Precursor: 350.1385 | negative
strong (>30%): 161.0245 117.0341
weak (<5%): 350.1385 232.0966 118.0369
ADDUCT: [M-H]-
CANDIDATE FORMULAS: C21H21NO4 (-3.7 ppm), C9H18F5N7O2 (+4.4 ppm), C11H24F3N3O4S (+5.2 ppm); 58 CHNOPSFCl formulas within 10 ppm
FORMULA: C21H21NO4
FRAGMENTS: 161.0245 C9H5O3-; 117.0341 C8H5O-
SMILES: Cc1cccc(C(C)C)c1NC(=O)COC(=O)c1cc2ccccc2o1
INSTRUMENT: Bruker timsTOF Pro 2
COLLISION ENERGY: stepped 20/40/60 eV
CCS: 199.0
